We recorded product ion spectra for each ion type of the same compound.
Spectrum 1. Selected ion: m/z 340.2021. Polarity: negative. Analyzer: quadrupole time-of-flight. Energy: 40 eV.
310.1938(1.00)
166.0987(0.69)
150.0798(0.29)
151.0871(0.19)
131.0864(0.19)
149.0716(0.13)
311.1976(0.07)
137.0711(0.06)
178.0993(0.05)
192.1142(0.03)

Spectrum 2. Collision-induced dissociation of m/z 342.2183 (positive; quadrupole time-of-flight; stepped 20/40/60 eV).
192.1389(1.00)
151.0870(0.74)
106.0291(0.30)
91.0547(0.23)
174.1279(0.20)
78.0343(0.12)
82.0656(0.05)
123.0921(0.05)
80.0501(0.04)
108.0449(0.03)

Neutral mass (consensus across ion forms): 341.2094 from 340.2021 as [M-H]-, 341.2110 from 342.2183 as [M+H]+
formula	C20H27N3O2
fragments	from the [M+H]+ precursor, 192.1389 C12H18NO+, 174.1279 C12H16N+, 151.0870 C8H11N2O+, 106.0291 C6H4NO+, 91.0547 C7H7+
smiles	CN(C)C(=O)c1ccc(CN2CCCC(CO)(c3ccccc3)C2)[nH]1
